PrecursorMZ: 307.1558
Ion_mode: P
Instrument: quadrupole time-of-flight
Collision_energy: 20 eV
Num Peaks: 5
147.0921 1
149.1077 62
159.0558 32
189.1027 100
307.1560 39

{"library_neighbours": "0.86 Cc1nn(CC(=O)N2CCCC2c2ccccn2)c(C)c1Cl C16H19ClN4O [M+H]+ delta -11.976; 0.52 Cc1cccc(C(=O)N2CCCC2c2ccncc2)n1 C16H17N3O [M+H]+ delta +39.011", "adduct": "[M+H]+", "neutral_mass": "306.1481", "candidate_formulas": "C18H18N4O (+1.5 ppm), C10H19F5N4O (+2.0 ppm), C16H23N2O2P (-3.9 ppm), C11H23N4O4P (+9.2 ppm); 28 CHNOPSFCl formulas within 10 ppm", "formula": "C18H18N4O", "fragments": "189.1027 C11H13N2O+; 159.0558 C9H7N2O+; 149.1077 C9H13N2+", "groups": "amide; benzene ring; pyridine; imidazole", "smiles": "O=C(Cn1cnc2ccccc21)N(Cc1ccccn1)C1CC1"}
